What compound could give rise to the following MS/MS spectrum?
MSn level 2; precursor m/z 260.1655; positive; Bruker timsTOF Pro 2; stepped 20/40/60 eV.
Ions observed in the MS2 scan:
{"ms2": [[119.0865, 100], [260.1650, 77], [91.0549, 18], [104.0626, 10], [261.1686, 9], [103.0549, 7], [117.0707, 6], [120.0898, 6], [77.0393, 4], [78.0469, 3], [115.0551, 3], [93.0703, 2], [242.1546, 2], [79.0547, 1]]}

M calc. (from [M+H]+): 260.1655 - 1.0073 = 259.1582 Da
There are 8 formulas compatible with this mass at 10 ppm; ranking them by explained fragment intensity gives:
C16H21NO2 +3.8 ppm, 91%
C9H18FN7O +9.8 ppm, 82%
C9H21N7S +1.2 ppm, 81%
C6H19F2N7O2 +5.4 ppm, 76%
C11H22ClN5 +7.1 ppm, 3%
The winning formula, C16H21NO2, shows a +3.8 ppm deviation and RDBE 7.
Annotated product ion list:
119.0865 C9H11+, loss of C7H11NO2
117.0707 C9H9+, loss of C7H13NO2
104.0626 C8H8+, loss of C8H14NO2
103.0549 C8H7+, loss of C8H15NO2
91.0549 C7H7+, loss of C9H15NO2; benzyl/tropylium
77.0393 C6H5+, loss of C10H17NO2; phenyl
Cleaved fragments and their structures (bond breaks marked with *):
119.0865 *Cc1cccc(CC)c1
117.0707 *Cc1cccc(CC)c1
104.0626 *c1cccc(CC)c1
103.0549 *c1cccc(CC)c1
Note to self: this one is CCc1cccc(CN2C3CCC2C(C(=O)O)C3)c1, C16H21NO2.
